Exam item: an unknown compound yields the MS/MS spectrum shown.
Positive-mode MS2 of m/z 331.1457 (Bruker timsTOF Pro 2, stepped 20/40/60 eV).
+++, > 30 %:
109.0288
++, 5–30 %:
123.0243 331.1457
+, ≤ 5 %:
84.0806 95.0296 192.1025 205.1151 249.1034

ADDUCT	[M+H]+
FORMULA	C18H19FN2O3
SMILES	Cc1occc1C(=O)N1CCC(NC(=O)c2ccc(F)cc2)CC1
